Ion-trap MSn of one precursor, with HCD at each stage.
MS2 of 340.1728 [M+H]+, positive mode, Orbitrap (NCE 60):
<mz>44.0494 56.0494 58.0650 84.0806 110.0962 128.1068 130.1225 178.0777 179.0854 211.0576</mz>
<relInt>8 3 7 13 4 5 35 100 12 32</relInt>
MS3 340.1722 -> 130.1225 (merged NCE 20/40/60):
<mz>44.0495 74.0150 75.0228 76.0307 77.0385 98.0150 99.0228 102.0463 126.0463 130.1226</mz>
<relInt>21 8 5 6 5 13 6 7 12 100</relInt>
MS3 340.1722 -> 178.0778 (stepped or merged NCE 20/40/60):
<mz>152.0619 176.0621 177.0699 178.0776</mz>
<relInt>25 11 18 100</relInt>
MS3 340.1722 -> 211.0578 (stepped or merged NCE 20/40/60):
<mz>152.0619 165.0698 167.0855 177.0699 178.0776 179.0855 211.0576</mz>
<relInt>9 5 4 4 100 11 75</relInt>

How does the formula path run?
C21H26NOS+ -(C14H10S)-> C7H16NO+
C21H26NOS+ -(C7H16NOS)-> C14H10+
C21H26NOS+ -(C7H15NO)-> C14H11S+
Question: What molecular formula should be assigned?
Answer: C21H25NOS
Question: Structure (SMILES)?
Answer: CN1CCCC(OC2c3ccccc3CSc3ccccc32)CC1
